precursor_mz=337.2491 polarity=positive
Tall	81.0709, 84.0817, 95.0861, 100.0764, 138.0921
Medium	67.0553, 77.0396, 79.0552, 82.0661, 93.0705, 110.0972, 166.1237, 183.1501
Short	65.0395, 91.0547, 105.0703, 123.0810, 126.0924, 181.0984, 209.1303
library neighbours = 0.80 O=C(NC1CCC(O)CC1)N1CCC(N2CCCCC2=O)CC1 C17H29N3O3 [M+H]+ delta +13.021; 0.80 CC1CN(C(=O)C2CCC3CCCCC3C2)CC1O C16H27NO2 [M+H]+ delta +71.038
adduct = [M+H]+
formula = C19H32N2O3
smiles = COC1CCCC(CC(=O)N2CCC(N3CCCCC3=O)CC2)C1
instrument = Bruker timsTOF Pro 2
collision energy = 60 eV
ccs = 183.3
